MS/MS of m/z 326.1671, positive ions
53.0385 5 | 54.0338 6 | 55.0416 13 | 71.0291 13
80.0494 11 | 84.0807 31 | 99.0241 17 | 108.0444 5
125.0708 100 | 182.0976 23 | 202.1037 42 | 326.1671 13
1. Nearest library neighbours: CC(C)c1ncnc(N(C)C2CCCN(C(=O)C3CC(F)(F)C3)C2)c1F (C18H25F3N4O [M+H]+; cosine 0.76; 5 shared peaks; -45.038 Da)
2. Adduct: [M+H]+
3. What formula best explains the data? C16H21F2N3O2
4. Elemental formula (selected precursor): C16H22F2N3O2+
5. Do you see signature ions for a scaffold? 84.0807 = tetrahydropyridinium (piperidine type)
6. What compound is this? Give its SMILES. CCc1cnc(OC2CCN(C(=O)C3CC(F)(F)C3)CC2)nc1
7. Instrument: Orbitrap ID-X, MSn scans merged into one pseudo-MS2
8. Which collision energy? NCE 15/20/40/60 merged
